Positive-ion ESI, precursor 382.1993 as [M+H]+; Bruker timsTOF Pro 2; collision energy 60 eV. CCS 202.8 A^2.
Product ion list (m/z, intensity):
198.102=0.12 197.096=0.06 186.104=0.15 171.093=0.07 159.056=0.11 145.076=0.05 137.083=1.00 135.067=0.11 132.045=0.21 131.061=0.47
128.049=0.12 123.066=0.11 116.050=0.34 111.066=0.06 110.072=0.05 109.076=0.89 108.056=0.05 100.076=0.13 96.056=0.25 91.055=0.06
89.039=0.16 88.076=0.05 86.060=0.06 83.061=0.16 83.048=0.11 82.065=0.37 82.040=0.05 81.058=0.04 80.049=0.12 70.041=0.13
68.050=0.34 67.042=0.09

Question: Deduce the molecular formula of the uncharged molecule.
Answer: C19H23N7O2
Question: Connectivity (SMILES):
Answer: CN1Cc2nncn2CC1c1nc(-c2ccc(CN3CCOCC3)cc2)no1
